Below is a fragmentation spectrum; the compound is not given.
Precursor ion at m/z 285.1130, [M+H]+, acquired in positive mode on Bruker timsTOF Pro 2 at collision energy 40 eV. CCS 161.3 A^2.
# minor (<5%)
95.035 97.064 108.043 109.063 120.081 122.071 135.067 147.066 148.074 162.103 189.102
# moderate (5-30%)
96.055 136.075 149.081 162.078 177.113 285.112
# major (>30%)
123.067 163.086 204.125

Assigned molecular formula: C10H16N6O2S. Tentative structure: CCc1cc(NCC(C)S(N)(=O)=O)n2ncnc2n1.
